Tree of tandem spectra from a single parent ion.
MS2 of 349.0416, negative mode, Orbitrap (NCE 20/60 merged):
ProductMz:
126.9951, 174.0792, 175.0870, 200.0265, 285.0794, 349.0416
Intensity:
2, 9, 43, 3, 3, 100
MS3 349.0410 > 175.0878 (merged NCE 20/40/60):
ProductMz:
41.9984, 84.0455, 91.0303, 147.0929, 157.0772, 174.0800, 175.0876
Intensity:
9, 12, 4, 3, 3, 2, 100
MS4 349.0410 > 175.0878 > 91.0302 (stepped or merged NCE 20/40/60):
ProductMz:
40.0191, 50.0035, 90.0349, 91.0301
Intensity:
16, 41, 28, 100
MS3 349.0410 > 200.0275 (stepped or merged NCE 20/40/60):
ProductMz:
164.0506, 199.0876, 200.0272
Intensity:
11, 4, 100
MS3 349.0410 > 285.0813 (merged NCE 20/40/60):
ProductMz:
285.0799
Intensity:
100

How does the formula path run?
C16H14ClN2O3S- -(C6H3ClO2S)-> C10H11N2O-
1. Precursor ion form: [M-H]-
2. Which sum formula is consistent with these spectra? C16H15ClN2O3S
3. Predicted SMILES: O=C1CCCN1c1cccc(NS(=O)(=O)c2cccc(Cl)c2)c1
